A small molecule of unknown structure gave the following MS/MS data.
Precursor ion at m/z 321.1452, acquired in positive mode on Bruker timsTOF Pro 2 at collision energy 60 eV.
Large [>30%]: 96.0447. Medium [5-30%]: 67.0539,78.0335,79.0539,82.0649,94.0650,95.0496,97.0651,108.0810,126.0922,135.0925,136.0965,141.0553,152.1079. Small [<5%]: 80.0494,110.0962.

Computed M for [M+H]+: 321.1452 - 1.0073 = 320.1379
With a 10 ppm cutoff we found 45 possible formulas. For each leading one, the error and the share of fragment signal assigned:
C9H20N8O3S +0.1 ppm, 100%
C13H21FN2O6 -1.4 ppm, 100%
C16H20N2O5 +2.2 ppm, 100%
Equal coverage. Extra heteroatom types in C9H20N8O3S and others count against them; C16H20N2O5 stands (+2.2 ppm, RDBE 8).
Working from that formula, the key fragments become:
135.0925 C8H11N2+, loss of C8H10O5
126.0922 C7H12NO+, loss of C9H9NO4
96.0447 C5H6NO+, loss of C11H15NO4
95.0496 C6H7O+, loss of C10H14N2O4
82.0649 C5H8N+, loss of C11H13NO5
Observed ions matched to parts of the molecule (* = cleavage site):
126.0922 *N1CC2COCCC2(*)C1
96.0447 *Oc1cccnc1
Structure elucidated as CC(Oc1cccnc1)C(=O)N1CC2COCCC2(C(=O)O)C1; its formula is C16H20N2O5.
